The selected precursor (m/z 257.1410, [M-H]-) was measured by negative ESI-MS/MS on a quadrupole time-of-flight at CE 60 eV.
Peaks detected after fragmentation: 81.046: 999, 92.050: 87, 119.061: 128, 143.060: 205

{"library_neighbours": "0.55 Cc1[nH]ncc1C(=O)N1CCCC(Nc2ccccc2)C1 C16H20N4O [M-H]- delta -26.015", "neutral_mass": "258.1481", "formula": "C14H18N4O", "fragments": "143.060 C9H7N2-, 119.061 C7H7N2-, 92.050 C6H6N-, 81.046 C4H5N2-", "smiles": "CCN(C)c1cccc(NC(=O)c2cc(C)n[nH]2)c1"}
